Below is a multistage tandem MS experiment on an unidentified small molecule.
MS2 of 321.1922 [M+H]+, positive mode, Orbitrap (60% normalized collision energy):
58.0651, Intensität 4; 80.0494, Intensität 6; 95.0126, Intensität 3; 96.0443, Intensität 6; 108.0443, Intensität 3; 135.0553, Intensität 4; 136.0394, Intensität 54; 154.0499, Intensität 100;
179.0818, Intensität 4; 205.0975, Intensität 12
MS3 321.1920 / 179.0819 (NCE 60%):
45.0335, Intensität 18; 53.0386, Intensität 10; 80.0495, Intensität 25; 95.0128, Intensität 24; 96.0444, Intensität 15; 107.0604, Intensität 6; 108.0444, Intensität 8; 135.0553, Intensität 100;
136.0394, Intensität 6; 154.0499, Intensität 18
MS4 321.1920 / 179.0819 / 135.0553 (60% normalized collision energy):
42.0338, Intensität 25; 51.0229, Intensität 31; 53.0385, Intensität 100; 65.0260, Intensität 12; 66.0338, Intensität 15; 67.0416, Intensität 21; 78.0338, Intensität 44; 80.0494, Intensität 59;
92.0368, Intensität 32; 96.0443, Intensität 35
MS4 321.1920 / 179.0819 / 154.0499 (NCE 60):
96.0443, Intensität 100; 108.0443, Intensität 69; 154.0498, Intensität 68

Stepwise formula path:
C16H25N4O3+, minus C7H14N2O gives C9H11N2O2+, minus C2H4O gives C7H7N2O+
Formula: C16H24N4O3
Smiles: CCNC(=O)CN1CCCN(C(=O)c2cccn(C)c2=O)CC1
